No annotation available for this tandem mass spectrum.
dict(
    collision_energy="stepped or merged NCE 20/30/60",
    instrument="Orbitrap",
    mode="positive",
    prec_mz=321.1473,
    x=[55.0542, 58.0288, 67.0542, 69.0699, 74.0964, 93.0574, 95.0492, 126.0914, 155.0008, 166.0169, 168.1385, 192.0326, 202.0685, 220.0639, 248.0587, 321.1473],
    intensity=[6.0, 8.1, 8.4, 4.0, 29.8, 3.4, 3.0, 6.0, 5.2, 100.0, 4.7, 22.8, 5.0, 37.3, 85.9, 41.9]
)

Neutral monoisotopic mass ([M+H]+): 321.1473 - 1.0073 = 320.1400 Da
formula_candidates=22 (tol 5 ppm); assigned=C16H21ClN4O; error=-1.1 ppm; rdbe=8
Given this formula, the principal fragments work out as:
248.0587 C12H11ClN3O+, loss of C4H11N
220.0639 C11H11ClN3+, loss of C5H11NO
192.0326 C9H7ClN3+, loss of C7H15NO
166.0169 C7H5ClN3+, loss of C9H17NO
126.0914 C7H12NO+, loss of C9H10ClN3
74.0964 C4H12N+, loss of C12H10ClN3O
67.0542 C5H7+, loss of C11H15ClN4O
58.0288 C2H4NO+, loss of C14H18ClN3
55.0542 C4H7+, loss of C12H15ClN4O
Pretty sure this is CC(C)N(C)C(=O)C1CCN(c2ncc(C#N)cc2Cl)CC1 - formula checks out as C16H21ClN4O.
